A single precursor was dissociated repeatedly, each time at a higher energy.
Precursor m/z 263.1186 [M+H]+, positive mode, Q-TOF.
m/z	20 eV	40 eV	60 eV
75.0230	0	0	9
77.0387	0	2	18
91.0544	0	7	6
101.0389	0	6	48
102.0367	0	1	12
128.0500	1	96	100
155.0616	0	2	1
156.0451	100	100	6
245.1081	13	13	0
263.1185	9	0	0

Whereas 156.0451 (C10H6NO+) is the most intense fragment under gentle conditions, 128.0500 (C9H6N+) prevails under harsh ones.
- Note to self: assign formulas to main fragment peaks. 245.1081 C17H13N2+; 156.0451 C10H6NO+; 128.0500 C9H6N+; 77.0387 C6H5+
- Which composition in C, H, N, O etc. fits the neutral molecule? C17H14N2O
- What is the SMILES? O=C(Nc1ccc(C)cc1)c1cccc2cccnc12
